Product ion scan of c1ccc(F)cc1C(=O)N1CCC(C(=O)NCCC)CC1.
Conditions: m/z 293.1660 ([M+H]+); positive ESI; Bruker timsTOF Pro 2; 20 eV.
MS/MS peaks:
- above 30% of base peak: 293.1667 [C16H22FN2O2+], 206.0982 [C12H13FNO+], 123.0245 [C7H4FO+], 234.0934 [C13H13FNO2+]
- 5-30%: 110.0966 [C7H12N+]
- below 5%: 153.1388 [C9H17N2+]
